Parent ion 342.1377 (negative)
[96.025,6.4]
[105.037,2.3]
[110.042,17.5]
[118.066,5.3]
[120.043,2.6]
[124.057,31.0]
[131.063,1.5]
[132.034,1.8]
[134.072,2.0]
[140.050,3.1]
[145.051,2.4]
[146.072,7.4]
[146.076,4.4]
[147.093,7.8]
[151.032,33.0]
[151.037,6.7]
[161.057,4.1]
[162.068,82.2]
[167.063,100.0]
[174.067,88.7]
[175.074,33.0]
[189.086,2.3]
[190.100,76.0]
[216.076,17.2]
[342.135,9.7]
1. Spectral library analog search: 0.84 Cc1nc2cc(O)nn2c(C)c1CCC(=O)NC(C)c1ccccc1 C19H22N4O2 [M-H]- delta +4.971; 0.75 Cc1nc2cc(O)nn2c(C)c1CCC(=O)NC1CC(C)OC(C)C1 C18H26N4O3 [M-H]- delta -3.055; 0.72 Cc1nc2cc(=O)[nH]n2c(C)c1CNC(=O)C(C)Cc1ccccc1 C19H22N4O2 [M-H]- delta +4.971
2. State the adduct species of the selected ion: [M-H]-
3. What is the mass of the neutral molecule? 343.1445
4. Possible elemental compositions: C17H18FN5O2 (+1.5 ppm), C16H22FNO6 (+5.4 ppm), C20H25NS2 (+6.2 ppm), C11H23ClFN5O4 (+7.9 ppm); 50 CHNOPSFCl formulas within 10 ppm
5. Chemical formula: C17H18FN5O2
6. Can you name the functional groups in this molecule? amide, pyridine, pyrazole, pyrimidine, aryl fluoride
7. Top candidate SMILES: Cc1nc2cc(O)nn2c(C)c1CCC(=O)NCc1ccc(F)cn1
8. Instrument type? Bruker timsTOF Pro 2
9. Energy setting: 40 eV
10. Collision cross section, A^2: 175.0
